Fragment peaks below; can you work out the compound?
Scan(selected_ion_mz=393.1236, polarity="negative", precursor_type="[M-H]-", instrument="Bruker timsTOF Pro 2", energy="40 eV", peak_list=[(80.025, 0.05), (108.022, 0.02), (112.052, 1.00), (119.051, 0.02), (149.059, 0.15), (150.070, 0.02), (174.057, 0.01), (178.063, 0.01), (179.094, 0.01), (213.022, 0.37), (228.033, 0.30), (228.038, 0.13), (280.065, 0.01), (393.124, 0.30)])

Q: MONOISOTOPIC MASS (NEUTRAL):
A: 394.1311
Q: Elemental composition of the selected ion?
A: C17H21N4O5S-
Q: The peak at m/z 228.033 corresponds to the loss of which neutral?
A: C8H11N3O
Q: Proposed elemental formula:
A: C17H22N4O5S
Q: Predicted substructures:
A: methoxy, sulfonamide, benzene ring
Q: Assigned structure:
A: COCc1nc2n(n1)CCCC2NS(=O)(=O)c1ccc2c(c1)OCCCO2
